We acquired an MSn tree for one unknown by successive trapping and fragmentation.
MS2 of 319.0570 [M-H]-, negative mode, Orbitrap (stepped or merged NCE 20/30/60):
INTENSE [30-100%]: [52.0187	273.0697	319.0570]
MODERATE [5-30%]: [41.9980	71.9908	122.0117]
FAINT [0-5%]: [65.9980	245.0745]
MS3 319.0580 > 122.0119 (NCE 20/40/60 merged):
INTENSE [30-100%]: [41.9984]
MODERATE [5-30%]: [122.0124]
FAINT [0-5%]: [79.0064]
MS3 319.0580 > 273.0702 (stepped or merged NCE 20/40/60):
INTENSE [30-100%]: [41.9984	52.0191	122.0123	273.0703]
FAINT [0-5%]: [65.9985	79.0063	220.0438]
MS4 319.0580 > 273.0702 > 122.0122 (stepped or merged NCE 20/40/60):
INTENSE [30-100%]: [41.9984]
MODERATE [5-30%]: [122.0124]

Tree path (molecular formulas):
C15H15N2O2S2- -(C10H13S2)-> C5H2N2O2-
C15H15N2O2S2- -(CH2S)-> C14H13N2O2S- -(C9H11S)-> C5H2N2O2-
formula	C15H16N2O2S2
smiles	O=C(Nc1onc2c1CSC2)C1(c2cccs2)CCCC1
